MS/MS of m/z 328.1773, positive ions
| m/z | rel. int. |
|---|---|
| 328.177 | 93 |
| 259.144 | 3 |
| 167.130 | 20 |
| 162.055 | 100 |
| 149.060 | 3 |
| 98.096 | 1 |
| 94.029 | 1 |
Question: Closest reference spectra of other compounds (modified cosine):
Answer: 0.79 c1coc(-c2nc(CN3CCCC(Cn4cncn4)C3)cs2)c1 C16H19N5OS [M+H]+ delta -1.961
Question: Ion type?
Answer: [M+H]+
Question: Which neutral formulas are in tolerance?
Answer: C17H21N5O2 (+1.5 ppm), C14H22FN5O3 (-2.0 ppm), C17H29NOS2 (+3.0 ppm), C17H26FNO2S (+9.8 ppm); 30 CHNOPSFCl formulas within 10 ppm
Question: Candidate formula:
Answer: C17H21N5O2
Question: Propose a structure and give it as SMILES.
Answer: Cc1oc(-c2ccco2)nc1CN1CCCC(Cn2cncn2)C1
Question: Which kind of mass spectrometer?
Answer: Bruker timsTOF Pro 2
Question: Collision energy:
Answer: 20 eV
Question: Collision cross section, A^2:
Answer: 175.5
